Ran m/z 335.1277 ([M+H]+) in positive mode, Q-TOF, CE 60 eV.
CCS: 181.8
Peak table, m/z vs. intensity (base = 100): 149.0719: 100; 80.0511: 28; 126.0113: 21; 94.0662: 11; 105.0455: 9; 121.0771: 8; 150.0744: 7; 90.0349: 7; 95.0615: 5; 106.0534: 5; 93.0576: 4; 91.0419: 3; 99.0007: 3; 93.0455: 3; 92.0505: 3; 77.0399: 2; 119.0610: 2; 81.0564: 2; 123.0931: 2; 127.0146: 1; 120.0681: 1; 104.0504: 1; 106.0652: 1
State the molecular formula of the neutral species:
C16H19ClN4O2
Suggested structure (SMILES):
c12nn(C)c(C(=O)NCc3ncccc3Cl)c1CC(C)OC2C
